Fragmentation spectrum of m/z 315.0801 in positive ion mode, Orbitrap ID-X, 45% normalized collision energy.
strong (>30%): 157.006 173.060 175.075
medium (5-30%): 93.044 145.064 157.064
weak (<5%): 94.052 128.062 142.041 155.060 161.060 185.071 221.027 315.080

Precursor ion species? [M+H]+. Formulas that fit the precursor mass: C16H14N2O3S (+1.0 ppm), C13H15FN2O4S (-2.7 ppm), C11H15ClN6OS (+3.7 ppm); 36 CHNOPSFCl formulas within 5 ppm. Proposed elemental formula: C16H14N2O3S. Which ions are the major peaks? 157.006 C5H5N2O2S+; 145.064 C10H9O+; 93.044 C5H5N2+. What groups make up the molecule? methoxy, sulfonamide, benzene ring, pyridine. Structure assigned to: 4-methoxy-N-(pyridin-4-yl)naphthalene-1-sulfonamide. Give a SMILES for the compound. COc1ccc(S(=O)(=O)Nc2ccncc2)c2ccccc12.
